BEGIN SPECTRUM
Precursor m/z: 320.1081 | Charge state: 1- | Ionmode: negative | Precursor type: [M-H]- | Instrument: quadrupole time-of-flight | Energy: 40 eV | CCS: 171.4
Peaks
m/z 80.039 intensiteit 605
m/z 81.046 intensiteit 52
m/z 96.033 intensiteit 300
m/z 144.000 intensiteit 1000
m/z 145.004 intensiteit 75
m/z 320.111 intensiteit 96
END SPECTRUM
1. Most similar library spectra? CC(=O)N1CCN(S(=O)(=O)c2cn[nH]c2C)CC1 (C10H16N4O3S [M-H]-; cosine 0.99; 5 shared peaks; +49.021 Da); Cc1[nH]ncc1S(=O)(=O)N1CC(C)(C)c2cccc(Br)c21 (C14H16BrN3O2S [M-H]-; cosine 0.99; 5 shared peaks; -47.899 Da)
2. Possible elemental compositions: C15H19N3O3S (+2.1 ppm), C13H21F2N3S2 (+2.7 ppm), C12H21Cl2N5O (+9.5 ppm); 52 CHNOPSFCl formulas within 10 ppm
3. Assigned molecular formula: C15H19N3O3S
4. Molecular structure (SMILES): COc1ccccc1C1CCN(S(=O)(=O)c2cn[nH]c2C)C1
